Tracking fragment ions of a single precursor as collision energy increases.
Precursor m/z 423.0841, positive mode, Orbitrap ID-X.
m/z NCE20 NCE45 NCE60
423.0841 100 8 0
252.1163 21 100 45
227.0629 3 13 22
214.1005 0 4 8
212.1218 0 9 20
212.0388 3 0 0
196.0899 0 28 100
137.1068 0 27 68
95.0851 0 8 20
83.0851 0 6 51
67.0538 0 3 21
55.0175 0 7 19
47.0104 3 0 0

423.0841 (C18H24BrN4OS+) dominates at low energy and 196.0899 (C9H14N3S+) at high energy.
Which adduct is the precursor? [M+H]+. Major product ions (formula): 252.1163 C12H18N3OS+; 212.1218 C10H18N3S+; 196.0899 C9H14N3S+; 83.0851 C6H11+; 67.0538 C5H7+. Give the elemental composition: C18H23BrN4OS. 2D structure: CCn1c(SCC(=O)Nc2ccc(Br)cc2)nnc1C1CCCCC1.
